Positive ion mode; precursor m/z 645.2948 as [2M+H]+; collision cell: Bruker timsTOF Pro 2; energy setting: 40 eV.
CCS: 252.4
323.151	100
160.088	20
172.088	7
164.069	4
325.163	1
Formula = C18H18N4O2
Smiles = Cn1c(CNc2cccc3c2OCCO3)nnc1-c1ccccc1
Name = N-[(4-methyl-5-phenyl-4H-1,2,4-triazol-3-yl)methyl]-2,3-dihydro-1,4-benzodioxin-5-amine
